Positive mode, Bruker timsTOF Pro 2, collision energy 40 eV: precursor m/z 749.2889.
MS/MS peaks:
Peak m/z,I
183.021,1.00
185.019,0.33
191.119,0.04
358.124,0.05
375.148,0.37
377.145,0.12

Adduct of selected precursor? [2M+H]+
From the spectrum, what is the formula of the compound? C20H23ClN2O3
What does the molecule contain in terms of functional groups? amide, secondary amine, benzene ring, aryl chloride
Enter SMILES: CCCC(=O)Nc1cccc(CNCc2cc(Cl)c3c(c2)OCCO3)c1
